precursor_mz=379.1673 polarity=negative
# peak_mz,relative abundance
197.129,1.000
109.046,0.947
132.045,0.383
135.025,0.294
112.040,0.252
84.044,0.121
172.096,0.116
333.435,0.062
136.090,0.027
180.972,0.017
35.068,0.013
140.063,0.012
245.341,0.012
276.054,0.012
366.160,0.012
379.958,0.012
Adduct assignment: [M+HCOO]-. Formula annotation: C18H23FN2O3. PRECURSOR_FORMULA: C19H24FN2O5-. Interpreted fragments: 197.129 C10H17N2O2-, 132.045 C8H6NO-, 109.046 C7H6F-. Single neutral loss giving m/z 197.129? C9H7FO3. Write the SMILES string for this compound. NC(=O)C1CCOC1C1CCN(C(=O)Cc2ccccc2F)CC1. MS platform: Bruker timsTOF Pro 2. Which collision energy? 40 eV. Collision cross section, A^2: 190.0.
